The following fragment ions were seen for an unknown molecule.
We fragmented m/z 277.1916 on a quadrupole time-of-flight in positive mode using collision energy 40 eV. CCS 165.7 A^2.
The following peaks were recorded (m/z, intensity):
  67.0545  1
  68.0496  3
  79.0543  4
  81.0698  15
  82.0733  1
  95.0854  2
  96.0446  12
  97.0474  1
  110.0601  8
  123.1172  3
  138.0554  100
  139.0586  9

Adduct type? [M+H]+
What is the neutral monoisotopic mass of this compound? 276.1838
Formula, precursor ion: C16H25N2O2+
Interpreted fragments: 138.0554 C7H8NO2+, 110.0601 C6H8NO+, 96.0446 C5H6NO+, 81.0698 C6H9+, 79.0543 C6H7+
Note: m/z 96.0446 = C5H6NO+
Which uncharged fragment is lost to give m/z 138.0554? C9H17N
Provide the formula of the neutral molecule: C16H24N2O2
Number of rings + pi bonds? 6
Which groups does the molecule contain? amide
What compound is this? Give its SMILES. o1c(CC)nc(C(=O)N2CC3(CCC3)C2C(C)C)c1C
